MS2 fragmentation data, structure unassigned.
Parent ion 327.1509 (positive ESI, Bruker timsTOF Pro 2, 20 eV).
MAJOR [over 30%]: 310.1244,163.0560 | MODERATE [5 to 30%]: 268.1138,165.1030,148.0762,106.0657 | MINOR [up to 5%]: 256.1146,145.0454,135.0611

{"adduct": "[M+H]+", "formula": "C19H19FN2O2", "smiles": "NC(=O)CCN(C(=O)C1CC1c1cccc(F)c1)c1ccccc1"}
